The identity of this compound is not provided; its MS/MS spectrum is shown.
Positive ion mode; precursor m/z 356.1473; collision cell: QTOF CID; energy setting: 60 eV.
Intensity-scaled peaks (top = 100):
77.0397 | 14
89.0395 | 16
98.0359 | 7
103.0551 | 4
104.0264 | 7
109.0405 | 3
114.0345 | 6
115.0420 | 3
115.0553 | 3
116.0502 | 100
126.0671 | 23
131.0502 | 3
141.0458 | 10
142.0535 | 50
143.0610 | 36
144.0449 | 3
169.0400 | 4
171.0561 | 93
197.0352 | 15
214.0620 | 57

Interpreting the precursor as [M+H]+ gives M = 356.1473 - 1.0073, i.e. 355.1400 Da.
The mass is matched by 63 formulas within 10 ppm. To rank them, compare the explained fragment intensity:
C16H17N7O3 +2.1 ppm, 100%
C13H18FN7O4 -1.1 ppm, 83%
C14H22N5O4P -2.6 ppm, 83%
C14H19F2N7S +2.7 ppm, 75%
C16H17F4N5 -5.6 ppm, 75%
The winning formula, C16H17N7O3, shows a +2.1 ppm deviation and RDBE 12.
Sub-formulas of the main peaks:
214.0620 C11H8N3O2+, loss of C5H10N4O
197.0352 C11H5N2O2+, loss of C5H13N5O
171.0561 C10H7N2O+, loss of C6H11N5O2
143.0610 C9H7N2+, loss of C7H11N5O3
142.0535 C9H6N2+, loss of C7H12N5O3
141.0458 C9H5N2+, loss of C7H13N5O3
126.0671 C5H8N3O+, loss of C11H10N4O2
98.0359 C3H4N3O+, loss of C13H14N4O2
77.0397 C6H5+, loss of C10H13N7O3; phenyl
Fragment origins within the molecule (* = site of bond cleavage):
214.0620 *C(=O)c1cc(C(N)=O)n(-c2ccccc2)n1
197.0352 *C(=O)c1cc(C(*)=O)n(-c2ccccc2)n1
143.0610 *c1cc(*)n(-c2ccccc2)n1
142.0535 *c1cc(*)n(-c2ccccc2)n1
The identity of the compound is NC(=O)c1cc(C(=O)NCCCc2nc(=O)[nH][nH]2)nn1-c1ccccc1, formula C16H17N7O3.
